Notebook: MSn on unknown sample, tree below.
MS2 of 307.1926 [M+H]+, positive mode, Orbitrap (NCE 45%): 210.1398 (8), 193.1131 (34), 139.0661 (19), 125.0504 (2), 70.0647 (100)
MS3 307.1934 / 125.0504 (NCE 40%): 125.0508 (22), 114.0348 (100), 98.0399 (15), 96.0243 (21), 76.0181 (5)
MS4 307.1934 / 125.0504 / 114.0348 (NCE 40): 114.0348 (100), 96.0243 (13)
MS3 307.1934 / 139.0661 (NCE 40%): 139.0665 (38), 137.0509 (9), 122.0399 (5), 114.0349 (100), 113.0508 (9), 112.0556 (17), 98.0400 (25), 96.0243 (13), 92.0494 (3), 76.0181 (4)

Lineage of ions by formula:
C16H24FN4O+, minus C10H18N2O gives C6H6FN2+
C16H24FN4O+, minus C9H16N2O gives C7H8FN2+
Q: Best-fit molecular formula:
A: C16H23FN4O
Q: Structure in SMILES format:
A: C1C(CNC(=O)C2CCCN2)CCCN1c1ccc(F)cn1
